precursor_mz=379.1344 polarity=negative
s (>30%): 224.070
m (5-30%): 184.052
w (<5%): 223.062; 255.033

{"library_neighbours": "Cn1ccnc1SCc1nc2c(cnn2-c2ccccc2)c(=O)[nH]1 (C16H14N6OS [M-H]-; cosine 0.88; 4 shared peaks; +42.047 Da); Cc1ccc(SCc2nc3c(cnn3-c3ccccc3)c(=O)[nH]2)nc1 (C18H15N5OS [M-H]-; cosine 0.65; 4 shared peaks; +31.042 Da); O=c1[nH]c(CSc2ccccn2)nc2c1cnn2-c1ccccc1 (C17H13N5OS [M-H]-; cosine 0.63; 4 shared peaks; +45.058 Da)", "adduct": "[M-H]-", "formula": "C19H20N6OS", "smiles": "CC(C)c1cnc(SCc2nc3c(cnn3-c3ccccc3)c(=O)[nH]2)n1C", "instrument": "Bruker timsTOF Pro 2", "collision_energy": "40 eV", "ccs": "188.5"}
